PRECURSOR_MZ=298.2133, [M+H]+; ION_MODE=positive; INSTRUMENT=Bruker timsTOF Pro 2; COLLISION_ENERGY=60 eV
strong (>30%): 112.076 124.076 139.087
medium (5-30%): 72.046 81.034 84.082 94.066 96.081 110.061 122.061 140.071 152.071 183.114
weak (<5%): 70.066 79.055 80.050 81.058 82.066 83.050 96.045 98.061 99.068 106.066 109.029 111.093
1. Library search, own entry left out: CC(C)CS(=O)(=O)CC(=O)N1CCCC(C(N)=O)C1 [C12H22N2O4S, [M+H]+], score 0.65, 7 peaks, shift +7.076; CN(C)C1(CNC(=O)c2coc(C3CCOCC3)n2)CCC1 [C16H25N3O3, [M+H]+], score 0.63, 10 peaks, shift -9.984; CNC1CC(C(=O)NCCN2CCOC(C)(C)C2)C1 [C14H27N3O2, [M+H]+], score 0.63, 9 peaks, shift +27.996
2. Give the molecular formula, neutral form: C15H27N3O3
3. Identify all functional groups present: amide, lactam, tertiary amine, morpholine
4. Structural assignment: CN1CCC(C(=O)NCCN2CCOCC2(C)C)CC1=O
